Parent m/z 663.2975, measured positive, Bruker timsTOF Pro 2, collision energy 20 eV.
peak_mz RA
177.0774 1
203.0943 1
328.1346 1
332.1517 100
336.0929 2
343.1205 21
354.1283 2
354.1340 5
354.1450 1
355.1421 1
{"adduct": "[2M+H]+", "neutral_mass": "331.1445", "formula": "C16H18FN5O2", "groups": "amide; urea; benzene ring; pyrazole; aryl fluoride", "smiles": "Cc1c(C(C)NC(=O)C2CNC(=O)N2)cnn1-c1ccc(F)cc1", "name": "N-{1-[1-(4-fluorophenyl)-5-methyl-1H-pyrazol-4-yl]ethyl}-2-oxoimidazolidine-4-carboxamide"}
